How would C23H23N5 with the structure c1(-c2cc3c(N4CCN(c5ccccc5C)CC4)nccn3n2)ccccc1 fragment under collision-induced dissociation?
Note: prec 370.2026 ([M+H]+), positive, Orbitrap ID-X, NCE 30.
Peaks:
160.112 7
237.113 100
263.129 13
370.202 20
